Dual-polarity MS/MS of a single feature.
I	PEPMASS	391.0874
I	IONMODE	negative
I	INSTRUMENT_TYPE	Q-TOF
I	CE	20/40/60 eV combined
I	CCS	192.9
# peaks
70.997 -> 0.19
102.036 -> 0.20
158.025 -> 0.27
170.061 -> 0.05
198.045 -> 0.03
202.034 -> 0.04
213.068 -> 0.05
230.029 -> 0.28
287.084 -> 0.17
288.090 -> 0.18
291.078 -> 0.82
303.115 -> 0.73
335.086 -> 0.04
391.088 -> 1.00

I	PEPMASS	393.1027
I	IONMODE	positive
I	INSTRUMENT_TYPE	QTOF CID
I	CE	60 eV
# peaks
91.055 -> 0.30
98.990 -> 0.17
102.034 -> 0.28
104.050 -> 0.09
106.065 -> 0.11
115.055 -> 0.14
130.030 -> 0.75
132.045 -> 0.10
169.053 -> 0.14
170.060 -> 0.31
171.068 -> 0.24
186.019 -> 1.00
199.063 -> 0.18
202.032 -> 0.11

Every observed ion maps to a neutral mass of 392.0947 from 391.0874 as [M-H]-; 392.0954 from 393.1027 as [M+H]+.
Formula	C20H16N4O3S
Fragments	from the [M-H]- precursor, 291.078 C17H11N2O3-; 158.025 C9H4NO2-; 102.036 C7H4N-
Name	4-methyl-N-{2-[(3-methylphenyl)carbamoyl]-1-benzofuran-3-yl}-1,2,3-thiadiazole-5-carboxamide
Smiles	Cc1cccc(NC(=O)c2oc3ccccc3c2NC(=O)c2snnc2C)c1
